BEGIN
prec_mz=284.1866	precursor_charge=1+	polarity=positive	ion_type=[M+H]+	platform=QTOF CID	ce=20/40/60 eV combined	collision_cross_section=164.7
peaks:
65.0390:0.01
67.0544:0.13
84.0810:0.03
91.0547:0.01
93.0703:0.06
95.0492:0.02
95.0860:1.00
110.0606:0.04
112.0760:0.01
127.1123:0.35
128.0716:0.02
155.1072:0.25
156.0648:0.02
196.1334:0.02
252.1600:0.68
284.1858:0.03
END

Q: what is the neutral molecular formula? C15H25NO4
Output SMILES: N1(C(=O)C2(CCOC)CCCC2)CCC(C(=O)O)CC1
